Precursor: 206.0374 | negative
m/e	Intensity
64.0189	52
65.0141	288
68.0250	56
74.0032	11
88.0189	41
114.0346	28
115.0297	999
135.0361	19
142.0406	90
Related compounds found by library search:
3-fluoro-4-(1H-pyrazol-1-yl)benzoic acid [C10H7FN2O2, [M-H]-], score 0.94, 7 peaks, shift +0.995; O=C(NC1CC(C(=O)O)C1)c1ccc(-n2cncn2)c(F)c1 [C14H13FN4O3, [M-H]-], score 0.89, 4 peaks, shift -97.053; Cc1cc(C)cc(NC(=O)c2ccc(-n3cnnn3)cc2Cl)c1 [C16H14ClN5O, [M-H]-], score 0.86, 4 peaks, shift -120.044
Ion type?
[M-H]-
So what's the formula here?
C9H6FN3O2
RDBE:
8
Moieties:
carboxylic acid; benzene ring; aryl fluoride
Structure, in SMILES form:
O=C(O)c1ccc(-n2cncn2)c(F)c1
Title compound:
3-fluoro-4-(1H-1,2,4-triazol-1-yl)benzoic acid
Instrument:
Orbitrap ID-X
Collision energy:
60% (normalized)
